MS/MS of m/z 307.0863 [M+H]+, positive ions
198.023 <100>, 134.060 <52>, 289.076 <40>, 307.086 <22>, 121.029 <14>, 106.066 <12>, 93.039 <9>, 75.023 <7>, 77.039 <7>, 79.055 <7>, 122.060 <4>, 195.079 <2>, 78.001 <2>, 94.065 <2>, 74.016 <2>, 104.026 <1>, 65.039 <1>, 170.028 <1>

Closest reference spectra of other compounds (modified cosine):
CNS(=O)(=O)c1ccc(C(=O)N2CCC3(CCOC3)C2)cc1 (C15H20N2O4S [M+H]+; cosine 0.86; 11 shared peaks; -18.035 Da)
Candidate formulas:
C13H20ClO4P (+0.8 ppm), C13H14N4O3S (+1.2 ppm), C13H12ClFN6 (-1.9 ppm), C14H7FN8 (+4.1 ppm), C18H11FN2O2 (-4.7 ppm); 67 CHNOPSFCl formulas within 10 ppm
So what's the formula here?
C13H14N4O3S
Losses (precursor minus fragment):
H2O (water) to 289.076
Contained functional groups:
amide, sulfonamide, benzene ring, pyrimidine
Structural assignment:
CNS(=O)(=O)c1ccc(C(=O)NCc2ncccn2)cc1
Instrument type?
Bruker timsTOF Pro 2
Energy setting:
20/40/60 eV combined
Collision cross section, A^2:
175.9
